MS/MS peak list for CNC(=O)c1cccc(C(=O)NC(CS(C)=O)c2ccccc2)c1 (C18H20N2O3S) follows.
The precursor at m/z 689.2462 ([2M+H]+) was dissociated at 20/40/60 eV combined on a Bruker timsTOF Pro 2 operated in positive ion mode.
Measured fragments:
**minor, up to 5%** 104.062
**moderate, 5 to 30%** 167.053,179.082
**major, over 30%** 162.055,281.129
